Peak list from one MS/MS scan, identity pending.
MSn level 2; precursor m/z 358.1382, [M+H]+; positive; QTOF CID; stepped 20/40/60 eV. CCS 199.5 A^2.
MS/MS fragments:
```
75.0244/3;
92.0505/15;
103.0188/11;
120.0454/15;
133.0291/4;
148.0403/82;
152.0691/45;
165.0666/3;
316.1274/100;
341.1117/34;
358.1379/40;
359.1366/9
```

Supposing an [M+H]+ ion, M works out to 358.1382 - 1.0073 = 357.1309 Da.
Even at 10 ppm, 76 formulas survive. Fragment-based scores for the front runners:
C16H18F3N3O3 +2.5 ppm, 97%
C14H15N9O3 +3.2 ppm, 97%
C18H19N3O5 -4.3 ppm, 97%
Product-ion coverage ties C16H18F3N3O3 with C14H15N9O3; formula assigned as C16H18F3N3O3 (+2.5 ppm, RDBE 8).
Subformula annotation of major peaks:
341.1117 C16H16F3N2O3+, loss of ammonia (H3N)
316.1274 C14H17F3N3O2+, loss of ketene (C2H2O)
152.0691 C6H9F3N+, loss of C10H10N2O3
Fragment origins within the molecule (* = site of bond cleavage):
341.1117 *C(=O)c1cccc(C(=O)NC2CCC(C(F)(F)F)N(C(C)=O)C2)c1
316.1274 *N1CC(NC(=O)c2cccc(C(N)=O)c2)CCC1C(F)(F)F
152.0691 *C1CCC(C(F)(F)F)N(*)C1
It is N1-[1-acetyl-6-(trifluoromethyl)piperidin-3-yl]benzene-1,3-dicarboxamide, C16H18F3N3O3; SMILES string CC(=O)N1CC(NC(=O)c2cccc(C(N)=O)c2)CCC1C(F)(F)F.
